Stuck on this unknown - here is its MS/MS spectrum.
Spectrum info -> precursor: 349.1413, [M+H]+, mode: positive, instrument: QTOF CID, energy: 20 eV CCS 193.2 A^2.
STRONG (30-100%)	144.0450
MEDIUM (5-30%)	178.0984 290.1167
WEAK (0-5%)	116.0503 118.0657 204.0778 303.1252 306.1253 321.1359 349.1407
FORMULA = C18H16N6O2
SMILES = COc1ccc(NC(=O)c2ccc3cc[nH]c3c2)cc1-n1nnnc1C
